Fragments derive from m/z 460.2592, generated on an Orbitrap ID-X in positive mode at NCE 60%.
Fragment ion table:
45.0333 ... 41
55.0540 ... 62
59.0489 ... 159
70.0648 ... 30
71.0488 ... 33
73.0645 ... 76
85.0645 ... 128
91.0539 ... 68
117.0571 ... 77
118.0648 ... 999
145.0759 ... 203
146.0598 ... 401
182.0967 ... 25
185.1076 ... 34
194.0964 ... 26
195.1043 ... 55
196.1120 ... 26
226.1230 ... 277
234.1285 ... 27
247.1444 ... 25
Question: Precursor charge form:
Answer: [M+H]+
Question: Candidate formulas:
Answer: C28H33N3O3 (-0.6 ppm), C23H34ClN7O (+1.3 ppm), C26H38NO4P (-4.2 ppm), C27H38ClNO3 (-4.6 ppm); 55 CHNOPSFCl formulas within 5 ppm
Question: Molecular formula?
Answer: C28H33N3O3
Question: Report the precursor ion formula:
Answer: C28H34N3O3+
Question: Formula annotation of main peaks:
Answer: 226.1230 C15H16NO+; 146.0598 C9H8NO+; 118.0648 C8H8N+
Question: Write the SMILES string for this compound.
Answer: O=C(C1CC1c1ccccn1)N(CC(N)C(C)OC)c1ccc(-c2ccc(COC)cc2)cc1
